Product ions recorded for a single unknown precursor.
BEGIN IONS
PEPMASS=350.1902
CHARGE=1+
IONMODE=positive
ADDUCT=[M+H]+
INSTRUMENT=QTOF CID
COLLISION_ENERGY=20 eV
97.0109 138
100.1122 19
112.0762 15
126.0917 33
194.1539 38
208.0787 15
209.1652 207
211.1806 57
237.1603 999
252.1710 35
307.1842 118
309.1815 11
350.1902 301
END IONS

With [M+H]+ as the ion type, we get M = 350.1902 - 1.0073 = 349.1829.
Exam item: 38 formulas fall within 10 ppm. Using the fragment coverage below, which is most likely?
C18H27N3O2S +1.5 ppm, 99%
C15H28FN3O3S -1.8 ppm, 98%
C11H24FN9OS +5.9 ppm, 99%
Rather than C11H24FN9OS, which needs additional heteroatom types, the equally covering C18H27N3O2S is selected (+1.5 ppm, RDBE 7).
Annotated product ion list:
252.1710 C13H22N3O2+, loss of C5H6S
237.1603 C13H21N2O2+, loss of C5H7NS
211.1806 C12H23N2O+, loss of C6H5NOS
209.1652 C12H21N2O+, loss of C6H7NOS
194.1539 C12H20NO+, loss of C6H8N2OS
126.0917 C7H12NO+, loss of C11H16N2OS
97.0109 C5H5S+, loss of C13H23N3O2
Substructures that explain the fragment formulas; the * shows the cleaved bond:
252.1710 *NC(=O)N1CCC(C(=O)N2CCC(C)CC2)CC1
237.1603 *C(=O)N1CCC(C(=O)N2CCC(C)CC2)CC1
211.1806 *N1CCC(C(=O)N2CCC(C)CC2)CC1
209.1652 *N1CCC(C(=O)N2CCC(C)CC2)CC1
Conclusion: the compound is CC1CCN(C(=O)C2CCN(C(=O)NCc3ccsc3)CC2)CC1, formula C18H27N3O2S.
